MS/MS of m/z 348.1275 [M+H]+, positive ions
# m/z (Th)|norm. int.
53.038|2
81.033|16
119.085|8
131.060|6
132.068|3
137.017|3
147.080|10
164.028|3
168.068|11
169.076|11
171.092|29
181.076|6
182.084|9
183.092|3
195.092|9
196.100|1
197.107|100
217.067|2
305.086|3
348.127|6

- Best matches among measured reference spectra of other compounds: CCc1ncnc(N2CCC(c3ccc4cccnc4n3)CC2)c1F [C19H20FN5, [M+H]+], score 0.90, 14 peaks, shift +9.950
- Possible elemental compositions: C19H17N5S (-0.7 ppm), C12H23F2NO6S (-3.4 ppm), C10H17N7O7 (+3.7 ppm), C8H20ClF2N9S (-4.8 ppm); 35 CHNOPSFCl formulas within 5 ppm
- Which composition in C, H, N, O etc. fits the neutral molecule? C19H17N5S
- Fragment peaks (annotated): 197.107 C13H13N2+, 171.092 C11H11N2+, 168.068 C11H8N2+
- The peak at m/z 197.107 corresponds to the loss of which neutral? C6H5N3S
- Structural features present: pyridine, piperidine, thiazole
- Which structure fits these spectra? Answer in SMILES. c1cnc2nc(C3CCN(c4nc5cnccc5s4)CC3)ccc2c1
- Instrument: Orbitrap ID-X
- Energy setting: NCE 60%
